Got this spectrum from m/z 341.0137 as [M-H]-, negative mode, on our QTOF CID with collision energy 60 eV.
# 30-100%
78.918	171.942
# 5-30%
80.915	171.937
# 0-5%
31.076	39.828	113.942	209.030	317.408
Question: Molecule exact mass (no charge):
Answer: 342.0215
Question: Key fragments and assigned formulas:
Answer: 171.942 C5H3BrNO-, 78.918 Br-
Question: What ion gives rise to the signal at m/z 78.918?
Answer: Br-
Question: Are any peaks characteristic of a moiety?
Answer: 78.918 = bromide
Question: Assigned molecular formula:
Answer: C13H15BrN2O4
Question: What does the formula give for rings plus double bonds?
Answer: 7
Question: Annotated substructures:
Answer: carboxylic acid, amide, pyridine, pyrrolidine, aryl bromide
Question: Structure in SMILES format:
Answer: O=C(O)C1CCCN1C(=O)CCn1cc(Br)ccc1=O
